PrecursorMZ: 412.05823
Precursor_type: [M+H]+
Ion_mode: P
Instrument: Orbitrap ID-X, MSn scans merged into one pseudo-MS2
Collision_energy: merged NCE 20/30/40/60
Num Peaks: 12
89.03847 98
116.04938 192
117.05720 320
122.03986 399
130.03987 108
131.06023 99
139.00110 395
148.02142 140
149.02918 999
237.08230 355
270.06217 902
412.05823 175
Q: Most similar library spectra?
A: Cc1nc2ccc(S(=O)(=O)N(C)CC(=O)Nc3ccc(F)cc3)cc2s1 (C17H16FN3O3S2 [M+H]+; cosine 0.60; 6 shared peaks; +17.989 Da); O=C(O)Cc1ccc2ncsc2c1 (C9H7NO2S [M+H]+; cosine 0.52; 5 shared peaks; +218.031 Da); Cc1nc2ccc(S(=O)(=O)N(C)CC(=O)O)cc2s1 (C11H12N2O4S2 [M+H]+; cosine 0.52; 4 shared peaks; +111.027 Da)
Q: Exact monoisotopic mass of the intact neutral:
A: 411.0511
Q: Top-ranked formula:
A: C20H14FN3O2S2
Q: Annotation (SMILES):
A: O=S(=O)(Nc1ccccc1-c1csc(-c2ccccc2F)n1)c1cccnc1
